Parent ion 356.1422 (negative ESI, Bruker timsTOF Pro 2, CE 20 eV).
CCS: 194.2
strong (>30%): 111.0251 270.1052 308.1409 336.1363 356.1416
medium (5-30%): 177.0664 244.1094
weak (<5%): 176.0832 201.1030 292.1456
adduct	[M-H]-
formula	C19H20FN3O3
groups	amide; benzene ring; pyridine; aryl fluoride
smiles	CCC(Oc1ccccc1F)C(=O)Nc1ccc(NC(=O)C2CC2)nc1
name	N-{5-[2-(2-fluorophenoxy)butanamido]pyridin-2-yl}cyclopropanecarboxamide
